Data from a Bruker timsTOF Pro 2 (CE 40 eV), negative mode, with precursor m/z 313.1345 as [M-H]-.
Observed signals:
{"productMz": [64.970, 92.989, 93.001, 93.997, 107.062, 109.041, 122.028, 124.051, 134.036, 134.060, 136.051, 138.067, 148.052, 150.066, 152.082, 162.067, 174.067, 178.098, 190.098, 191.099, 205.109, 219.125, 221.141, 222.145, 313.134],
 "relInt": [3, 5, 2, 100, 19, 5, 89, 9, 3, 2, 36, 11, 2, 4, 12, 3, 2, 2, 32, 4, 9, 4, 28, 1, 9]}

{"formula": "C13H22N4O3S", "smiles": "CCS(=O)(=O)N(C)C1CCN(c2nc(C)cc(=O)[nH]2)CC1"}
